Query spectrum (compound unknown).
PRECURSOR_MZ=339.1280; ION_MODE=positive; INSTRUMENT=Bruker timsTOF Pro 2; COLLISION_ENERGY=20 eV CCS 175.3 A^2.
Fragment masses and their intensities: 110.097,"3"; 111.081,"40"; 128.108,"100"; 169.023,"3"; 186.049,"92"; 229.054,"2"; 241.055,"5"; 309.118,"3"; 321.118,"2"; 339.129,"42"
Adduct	[M+H]+
Formula	C17H20ClFN2O2
Smiles	O=C(NC1CC1c1c(F)cccc1Cl)NC1CC12CCOCC2
Name	3-[(1R,2S)-2-(2-chloro-6-fluorophenyl)cyclopropyl]-1-{6-oxaspiro[2.5]octan-1-yl}urea
